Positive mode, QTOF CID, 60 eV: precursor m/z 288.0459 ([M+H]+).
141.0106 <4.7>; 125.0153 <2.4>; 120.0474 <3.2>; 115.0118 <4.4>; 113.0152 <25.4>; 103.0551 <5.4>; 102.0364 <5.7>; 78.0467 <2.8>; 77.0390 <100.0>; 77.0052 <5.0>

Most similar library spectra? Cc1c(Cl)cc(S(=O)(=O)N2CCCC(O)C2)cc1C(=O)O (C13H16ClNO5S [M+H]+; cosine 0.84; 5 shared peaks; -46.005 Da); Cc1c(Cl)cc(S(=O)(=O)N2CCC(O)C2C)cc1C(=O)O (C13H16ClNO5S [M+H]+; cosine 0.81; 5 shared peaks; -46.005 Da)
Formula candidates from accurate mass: C10H8ClF2N5O (+0.3 ppm), C12H14ClNO3S (+1.2 ppm), C8H15FNO5PS (-2.2 ppm), C7H8F3N3O6 (+7.3 ppm), C12H11ClFNO4 (+8.9 ppm); 46 CHNOPSFCl formulas within 10 ppm
Identify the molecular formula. C12H14ClNO3S
Anyone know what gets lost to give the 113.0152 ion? C6H9NO3S
Do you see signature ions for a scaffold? 125.0153 = chlorobenzyl, 77.0390 = phenyl
What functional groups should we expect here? carboxylic acid, tertiary amine, benzene ring, aryl chloride
What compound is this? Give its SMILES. O=C(O)C(c1cccc(Cl)c1)N1CCS(=O)CC1
